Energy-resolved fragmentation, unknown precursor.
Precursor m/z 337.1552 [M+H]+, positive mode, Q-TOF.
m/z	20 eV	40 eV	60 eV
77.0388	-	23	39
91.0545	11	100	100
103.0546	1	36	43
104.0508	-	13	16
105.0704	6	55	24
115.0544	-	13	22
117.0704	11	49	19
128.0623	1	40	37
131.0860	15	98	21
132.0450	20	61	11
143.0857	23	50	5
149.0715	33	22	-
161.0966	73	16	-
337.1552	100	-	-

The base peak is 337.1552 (C20H21N2O3+) when the collision energy is low and 91.0545 (C7H7+) when it is high.
1. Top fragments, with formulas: 161.0966 C11H13O+; 149.0715 C8H9N2O+; 143.0857 C11H11+; 131.0860 C10H11+; 128.0623 C10H8+; 117.0704 C9H9+; 115.0544 C9H7+; 105.0704 C8H9+
2. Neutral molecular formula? C20H20N2O3
3. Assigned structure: c1ccc(OCc2noc(C3(c4ccccc4)CCOCC3)n2)cc1
